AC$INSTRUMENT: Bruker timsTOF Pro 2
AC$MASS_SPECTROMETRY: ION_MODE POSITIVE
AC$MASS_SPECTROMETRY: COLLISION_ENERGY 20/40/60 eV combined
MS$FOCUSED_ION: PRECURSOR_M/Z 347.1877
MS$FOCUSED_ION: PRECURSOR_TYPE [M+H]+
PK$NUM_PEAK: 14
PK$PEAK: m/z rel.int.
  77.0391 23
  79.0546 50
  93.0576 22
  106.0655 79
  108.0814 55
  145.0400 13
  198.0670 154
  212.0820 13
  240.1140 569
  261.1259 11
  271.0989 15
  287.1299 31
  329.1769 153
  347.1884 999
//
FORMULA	C21H22N4O
SMILES	c1(CC)cccc(C(=O)Nc2ccccc2-c2ncc3n2CCCC3)n1
